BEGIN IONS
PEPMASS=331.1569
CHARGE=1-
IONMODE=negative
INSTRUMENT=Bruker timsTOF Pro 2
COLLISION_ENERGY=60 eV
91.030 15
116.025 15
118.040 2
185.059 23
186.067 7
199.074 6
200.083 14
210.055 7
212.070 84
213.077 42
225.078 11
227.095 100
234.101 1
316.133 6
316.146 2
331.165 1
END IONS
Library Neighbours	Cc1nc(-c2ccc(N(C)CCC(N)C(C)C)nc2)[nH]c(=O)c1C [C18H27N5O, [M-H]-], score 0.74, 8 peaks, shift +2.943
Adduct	[M-H]-
Neutral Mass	332.1637
Formula	C20H20N4O
Fragments	227.095 C12H11N4O-, 225.078 C12H9N4O-, 213.077 C11H9N4O-, 212.070 C11H8N4O-, 200.083 C11H10N3O-, 186.067 C10H8N3O-, 185.059 C10H7N3O-, 91.030 C5H3N2-
Smiles	c1nc(N2CCc3ccccc3C2)ccc1-c1nc(CC)cc(=O)[nH]1
Name	6-ethyl-2-[6-(1,2,3,4-tetrahydroisoquinolin-2-yl)pyridin-3-yl]-3,4-dihydropyrimidin-4-one
